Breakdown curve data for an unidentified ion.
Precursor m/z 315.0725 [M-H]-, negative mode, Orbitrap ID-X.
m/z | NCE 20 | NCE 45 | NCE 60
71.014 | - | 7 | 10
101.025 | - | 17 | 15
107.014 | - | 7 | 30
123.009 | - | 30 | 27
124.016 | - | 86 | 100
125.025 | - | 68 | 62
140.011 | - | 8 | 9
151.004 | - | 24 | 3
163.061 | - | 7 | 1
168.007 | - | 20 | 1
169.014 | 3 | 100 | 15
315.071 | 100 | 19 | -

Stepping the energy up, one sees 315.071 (C13H15O9-) lose its lead to 124.016 (C6H4O3-).
FRAGMENTS: 169.014 C7H5O5-; 168.007 C7H4O5-; 151.004 C7H3O4-; 125.025 C6H5O3-; 124.016 C6H4O3-; 123.009 C6H3O3-; 107.014 C6H3O2-; 101.025 C4H5O3-
FORMULA: C13H16O9
CLASS: Benzoic acids and derivatives
SMILES: O=C(OC1COC(CO)C(O)C1O)c1cc(O)c(O)c(O)c1
NAME: Ginnalin C
MAIN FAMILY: Sapindaceae
